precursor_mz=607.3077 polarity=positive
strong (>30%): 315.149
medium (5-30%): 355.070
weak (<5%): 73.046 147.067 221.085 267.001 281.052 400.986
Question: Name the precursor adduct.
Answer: [2M+Na]+
Question: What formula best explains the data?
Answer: C16H21FN2O2
Question: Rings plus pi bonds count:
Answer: 7
Question: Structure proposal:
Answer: CCC(NC(=O)C1CCCC(=O)N1)c1ccc(C)c(F)c1
Question: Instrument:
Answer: Bruker timsTOF Pro 2
Question: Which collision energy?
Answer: 20/40/60 eV combined
Question: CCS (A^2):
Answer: 229.8
